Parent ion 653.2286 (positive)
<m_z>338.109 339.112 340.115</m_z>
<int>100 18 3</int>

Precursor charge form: [2M+Na]+. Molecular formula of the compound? C14H16F3N3O2. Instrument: Bruker timsTOF Pro 2. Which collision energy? stepped 20/40/60 eV. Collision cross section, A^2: 233.6.
